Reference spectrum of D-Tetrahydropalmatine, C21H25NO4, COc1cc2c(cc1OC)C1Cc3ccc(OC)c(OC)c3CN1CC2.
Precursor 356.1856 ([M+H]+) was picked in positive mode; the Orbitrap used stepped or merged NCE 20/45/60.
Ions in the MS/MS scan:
mzs = np.array([105.0696, 148.0753, 150.0672, 159.0674, 165.0909, 176.0704, 177.0783, 190.0860, 192.1017, 356.1851])
intensities = np.array([3, 5, 8, 2, 20, 8, 12, 2, 84, 100])
annotation = ["C8H9+", "C9H10NO+", "C9H10O2+", "C10H9NO+", "C10H13O2+", "C10H10NO2+", "C10H11NO2+", "C11H12NO2+", "C11H14NO2+", "C21H26NO4+"]
